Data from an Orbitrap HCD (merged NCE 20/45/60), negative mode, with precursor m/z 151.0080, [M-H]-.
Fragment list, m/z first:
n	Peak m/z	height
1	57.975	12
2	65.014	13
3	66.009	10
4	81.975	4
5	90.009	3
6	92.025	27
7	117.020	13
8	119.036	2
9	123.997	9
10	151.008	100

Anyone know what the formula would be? C5H4N4S
Which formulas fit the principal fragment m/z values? 117.020 C5HN4-
Class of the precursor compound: Organoheterocyclic compounds > Imidazopyrimidines > Purines and purine derivatives
Write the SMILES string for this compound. Sc1ncnc2nc[nH]c12
Identify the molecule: mercaptopurine
